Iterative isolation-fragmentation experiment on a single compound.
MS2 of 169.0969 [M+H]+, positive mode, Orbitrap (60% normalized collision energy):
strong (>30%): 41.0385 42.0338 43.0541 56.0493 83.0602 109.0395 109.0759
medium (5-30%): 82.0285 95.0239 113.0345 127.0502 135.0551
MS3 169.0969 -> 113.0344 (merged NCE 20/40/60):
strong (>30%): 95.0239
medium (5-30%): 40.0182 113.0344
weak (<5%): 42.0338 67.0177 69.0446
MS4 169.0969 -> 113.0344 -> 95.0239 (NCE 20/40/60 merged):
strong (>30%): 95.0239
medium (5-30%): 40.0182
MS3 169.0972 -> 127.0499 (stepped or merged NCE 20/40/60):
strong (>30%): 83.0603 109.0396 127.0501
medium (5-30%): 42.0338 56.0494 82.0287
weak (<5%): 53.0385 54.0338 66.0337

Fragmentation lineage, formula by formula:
C8H13N2O2+ -(C4H8)-> C4H5N2O2+ -(H2O)-> C4H3N2O+
C8H13N2O2+ -(C3H6)-> C5H7N2O2+
1. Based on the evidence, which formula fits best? C8H12N2O2
2. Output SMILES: CC(C)c1nn(C)cc1C(=O)O
